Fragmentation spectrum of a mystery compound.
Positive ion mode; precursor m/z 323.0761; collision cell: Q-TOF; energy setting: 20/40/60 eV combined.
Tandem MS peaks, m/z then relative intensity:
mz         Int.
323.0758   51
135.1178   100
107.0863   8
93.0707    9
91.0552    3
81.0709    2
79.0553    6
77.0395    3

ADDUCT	[M+H]+
NEUTRAL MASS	322.0681
PRECURSOR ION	C15H20BrN2O+
FRAGMENTS	135.1178 C10H15+; 107.0863 C8H11+; 93.0707 C7H9+; 79.0553 C6H7+
FORMULA	C15H19BrN2O
RDBE	7
GROUPS	amide; aryl bromide
SMILES	O=C(NC12CC3CC(CC(C3)C1)C2)c1cc(Br)c[nH]1
